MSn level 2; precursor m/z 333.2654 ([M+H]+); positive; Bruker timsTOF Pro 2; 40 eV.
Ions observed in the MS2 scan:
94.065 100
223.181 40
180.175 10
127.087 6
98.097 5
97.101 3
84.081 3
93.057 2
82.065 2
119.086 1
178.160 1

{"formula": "C19H32N4O", "smiles": "Cn1cccc1CNC(=O)NC1CCN(CC2CCCCC2)CC1", "name": "1-[1-(cyclohexylmethyl)piperidin-4-yl]-3-[(1-methyl-1H-pyrrol-2-yl)methyl]urea"}
